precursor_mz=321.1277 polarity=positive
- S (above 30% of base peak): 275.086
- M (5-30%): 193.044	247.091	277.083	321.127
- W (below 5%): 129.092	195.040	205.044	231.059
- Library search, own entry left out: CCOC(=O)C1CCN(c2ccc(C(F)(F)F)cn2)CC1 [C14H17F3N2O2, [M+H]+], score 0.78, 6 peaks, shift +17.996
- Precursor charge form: [M+H]+
- Formulas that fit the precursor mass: C16H20N2O3S (+3.0 ppm), C14H22FO5P (+4.8 ppm), C12H24F3O2PS (+5.5 ppm), C10H23Cl2FN4O2 (+6.9 ppm), C16H17FN2O4 (+10.0 ppm); 57 CHNOPSFCl formulas within 10 ppm
- Which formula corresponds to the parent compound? C16H20N2O3S
- What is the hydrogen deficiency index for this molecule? 8
- What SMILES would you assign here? CCOC(=O)CCCCn1nc(-c2ccc(C)s2)ccc1=O
- MS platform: Bruker timsTOF Pro 2
- CE: 20 eV
- Collision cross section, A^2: 176.2
